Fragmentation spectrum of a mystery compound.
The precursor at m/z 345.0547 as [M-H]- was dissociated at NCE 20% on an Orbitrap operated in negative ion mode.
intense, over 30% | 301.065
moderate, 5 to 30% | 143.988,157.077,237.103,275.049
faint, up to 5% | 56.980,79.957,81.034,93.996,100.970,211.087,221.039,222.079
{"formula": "C16H14N2O5S", "groups": "carboxylic acid; aniline nitrogen; sulfonamide; benzene ring; pyridine; furan", "smiles": "c1ccc(N(C)S(=O)(=O)c2cc(C(=O)O)oc2C)c2ncccc12"}
